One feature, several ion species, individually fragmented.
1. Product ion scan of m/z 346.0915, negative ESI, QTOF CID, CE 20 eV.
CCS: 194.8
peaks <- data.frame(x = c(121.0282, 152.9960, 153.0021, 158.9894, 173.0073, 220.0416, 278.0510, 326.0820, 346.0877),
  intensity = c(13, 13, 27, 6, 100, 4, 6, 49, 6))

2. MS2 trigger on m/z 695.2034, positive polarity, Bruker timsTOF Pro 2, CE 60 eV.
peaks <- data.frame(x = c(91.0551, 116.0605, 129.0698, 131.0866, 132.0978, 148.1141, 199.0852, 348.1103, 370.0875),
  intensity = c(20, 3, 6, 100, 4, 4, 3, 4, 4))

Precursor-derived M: 347.0988 from 346.0915 as [M-H]-, 347.0981 from 695.2034 as [2M+H]+.
- Give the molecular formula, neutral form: C18H18FNO3S
- What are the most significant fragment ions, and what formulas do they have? from the [2M+H]+ precursor, 129.0698 C10H9+, 116.0605 C9H8+
- Give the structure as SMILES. O=C(CS(=O)(=O)c1ccccc1F)NC(c1ccccc1)C1CC1
